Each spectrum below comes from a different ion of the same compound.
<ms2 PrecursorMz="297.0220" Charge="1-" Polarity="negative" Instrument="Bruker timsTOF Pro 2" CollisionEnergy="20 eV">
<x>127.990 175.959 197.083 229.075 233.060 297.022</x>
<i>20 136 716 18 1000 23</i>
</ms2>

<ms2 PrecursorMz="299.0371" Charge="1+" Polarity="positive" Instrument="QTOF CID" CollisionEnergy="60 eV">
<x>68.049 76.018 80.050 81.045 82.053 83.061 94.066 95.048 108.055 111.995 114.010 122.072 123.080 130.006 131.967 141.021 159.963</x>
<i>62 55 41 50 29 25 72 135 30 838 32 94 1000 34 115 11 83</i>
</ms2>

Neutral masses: 298.0293 from 297.0220 as [M-H]-, 298.0298 from 299.0371 as [M+H]+.
{"formula": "C11H11ClN4O2S", "fragments": "from the [M-H]- precursor, 175.959 C5H3ClNO2S-", "smiles": "c1(C2CC2)n[nH]c(CS(=O)(=O)c2ccc(Cl)cn2)n1", "name": "5-chloro-2-[(3-cyclopropyl-1H-1,2,4-triazol-5-yl)methanesulfonyl]pyridine"}
